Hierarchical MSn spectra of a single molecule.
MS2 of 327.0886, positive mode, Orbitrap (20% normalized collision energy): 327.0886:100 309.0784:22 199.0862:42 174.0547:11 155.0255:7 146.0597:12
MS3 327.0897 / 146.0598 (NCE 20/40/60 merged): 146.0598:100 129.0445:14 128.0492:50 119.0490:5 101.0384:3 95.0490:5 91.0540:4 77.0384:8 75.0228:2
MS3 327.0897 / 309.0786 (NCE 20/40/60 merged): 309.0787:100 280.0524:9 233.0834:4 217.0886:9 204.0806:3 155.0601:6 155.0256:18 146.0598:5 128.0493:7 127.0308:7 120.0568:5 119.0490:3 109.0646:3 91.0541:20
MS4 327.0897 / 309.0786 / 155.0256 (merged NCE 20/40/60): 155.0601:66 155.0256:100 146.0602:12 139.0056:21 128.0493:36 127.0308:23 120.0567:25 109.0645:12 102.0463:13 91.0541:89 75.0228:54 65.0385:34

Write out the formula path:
C18H16ClN2O2+, minus C9H8ClNO gives C9H8NO+
C18H16ClN2O2+, minus H2O gives C18H14ClN2O+, minus C10H6N2 gives C8H8ClO+
Adduct	[M+H]+
Formula	C18H15ClN2O2
Smiles	O(CCNC(=O)c1ccc2ccccc2n1)c1ccc(Cl)cc1
